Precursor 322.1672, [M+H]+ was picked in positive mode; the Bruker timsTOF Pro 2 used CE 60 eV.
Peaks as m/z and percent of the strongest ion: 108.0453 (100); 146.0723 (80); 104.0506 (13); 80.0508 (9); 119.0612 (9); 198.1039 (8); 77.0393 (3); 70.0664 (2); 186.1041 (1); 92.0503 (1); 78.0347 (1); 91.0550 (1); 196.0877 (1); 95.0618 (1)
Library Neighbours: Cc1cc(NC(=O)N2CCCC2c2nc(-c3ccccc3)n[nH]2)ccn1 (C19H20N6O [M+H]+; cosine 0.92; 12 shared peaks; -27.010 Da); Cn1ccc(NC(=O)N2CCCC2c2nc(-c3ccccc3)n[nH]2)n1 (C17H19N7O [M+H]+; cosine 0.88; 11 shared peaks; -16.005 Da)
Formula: C18H19N5O
Smiles: Cc1[nH]ccc1C(=O)N1CCCC1c1nc(-c2ccccc2)n[nH]1
Name: 5-[1-(2-methyl-1H-pyrrole-3-carbonyl)pyrrolidin-2-yl]-3-phenyl-1H-1,2,4-triazole
